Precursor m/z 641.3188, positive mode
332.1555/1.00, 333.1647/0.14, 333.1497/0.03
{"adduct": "[2M+Na]+", "neutral_mass": "309.1653", "formula": "C16H21F2N3O", "instrument": "Bruker timsTOF Pro 2", "collision_energy": "20 eV", "ccs": "254.7"}
